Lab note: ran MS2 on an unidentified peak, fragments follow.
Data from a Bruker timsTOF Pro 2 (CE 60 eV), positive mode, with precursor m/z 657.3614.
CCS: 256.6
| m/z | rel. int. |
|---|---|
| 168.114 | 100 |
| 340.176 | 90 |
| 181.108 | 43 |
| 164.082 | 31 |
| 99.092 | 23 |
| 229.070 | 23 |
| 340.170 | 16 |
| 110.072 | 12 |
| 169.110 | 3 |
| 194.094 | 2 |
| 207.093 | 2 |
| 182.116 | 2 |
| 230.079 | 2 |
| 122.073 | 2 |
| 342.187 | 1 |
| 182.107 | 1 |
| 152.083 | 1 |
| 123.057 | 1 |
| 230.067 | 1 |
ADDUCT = [2M+Na]+
FORMULA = C16H23N5O2
SMILES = Cn1cc(N2CCC(NC(=O)NCC3CC=CCC3)C2=O)cn1
